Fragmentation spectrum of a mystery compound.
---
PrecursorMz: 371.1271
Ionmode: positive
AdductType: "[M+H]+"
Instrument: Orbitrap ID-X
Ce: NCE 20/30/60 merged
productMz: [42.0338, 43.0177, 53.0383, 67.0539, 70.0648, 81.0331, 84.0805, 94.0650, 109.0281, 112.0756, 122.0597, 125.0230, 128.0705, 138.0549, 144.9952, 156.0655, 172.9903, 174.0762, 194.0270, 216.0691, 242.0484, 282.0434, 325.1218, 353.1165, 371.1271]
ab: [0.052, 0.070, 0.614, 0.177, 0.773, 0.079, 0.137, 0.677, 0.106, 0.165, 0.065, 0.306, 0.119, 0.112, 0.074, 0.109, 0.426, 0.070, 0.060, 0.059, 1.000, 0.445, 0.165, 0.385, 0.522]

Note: [M+H]+ assumed; M = 371.1271 - 1.0073 = 370.1198 Da.
For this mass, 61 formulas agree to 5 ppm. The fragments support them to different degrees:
C16H22N2O6S -0.1 ppm, 100%
C10H21ClFN8O2P +0.2 ppm, 90%
C14H24F2N2O3S2 +0.5 ppm, 99%
C14H16F2N6O4 -0.8 ppm, 92%
C15H20FN4O4P -2.2 ppm, 99%
Chosen: C16H22N2O6S. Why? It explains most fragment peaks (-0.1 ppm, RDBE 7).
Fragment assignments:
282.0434 C12H12NO5S+, loss of C4H11NO
242.0484 C10H12NO4S+, loss of C6H11NO2
94.0650 C6H8N+, loss of C10H15NO6S
70.0648 C4H8N+, loss of C12H15NO6S; pyrrolinium (proline/pyrrolidine immonium)
53.0383 C4H5+, loss of C12H18N2O6S
The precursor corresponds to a C16H22N2O6S species with structure Cc1oc(C(=O)N2CCCC(C(=O)O)C2)cc1S(=O)(=O)N1CCCC1.
